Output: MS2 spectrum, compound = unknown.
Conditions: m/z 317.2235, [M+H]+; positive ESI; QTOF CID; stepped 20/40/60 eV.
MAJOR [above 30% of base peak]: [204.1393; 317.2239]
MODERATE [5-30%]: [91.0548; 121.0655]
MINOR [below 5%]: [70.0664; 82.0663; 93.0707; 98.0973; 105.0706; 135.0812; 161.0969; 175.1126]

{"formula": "C19H28N2O2", "smiles": "COc1ccccc1CC1CCCN1CC(=O)NC1CCCC1"}
